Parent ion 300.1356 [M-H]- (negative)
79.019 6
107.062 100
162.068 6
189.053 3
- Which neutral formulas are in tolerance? C16H19N3O3 (+0.8 ppm), C14H21F2N3S (+1.5 ppm), C13H20FN3O4 (-3.0 ppm), C9H24N3O6P (+8.6 ppm), C14H18F3N3O (+8.9 ppm); 31 CHNOPSFCl formulas within 10 ppm
- Which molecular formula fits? C16H19N3O3
- Which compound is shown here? 2-[(furan-2-yl)formamido]-3-methyl-N-(2-methylpyridin-4-yl)butanamide
- Elucidated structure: Cc1cc(NC(=O)C(NC(=O)c2ccco2)C(C)C)ccn1
- Which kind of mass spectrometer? Bruker timsTOF Pro 2
- Energy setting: 40 eV
- CCS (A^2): 177.2
